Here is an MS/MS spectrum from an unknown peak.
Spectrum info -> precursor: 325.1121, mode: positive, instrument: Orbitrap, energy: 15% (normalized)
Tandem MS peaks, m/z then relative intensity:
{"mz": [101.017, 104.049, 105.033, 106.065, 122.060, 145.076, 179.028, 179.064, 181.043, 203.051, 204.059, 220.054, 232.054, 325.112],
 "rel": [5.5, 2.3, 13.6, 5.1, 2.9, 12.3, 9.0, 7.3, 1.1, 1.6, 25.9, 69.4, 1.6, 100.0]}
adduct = [M+H]+
precursor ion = C17H17N4OS+
formula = C17H16N4OS
groups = amide, aniline nitrogen, benzene ring
smiles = O=C(NC(=S)NC1=NN(c2ccccc2)CC1)c1ccccc1
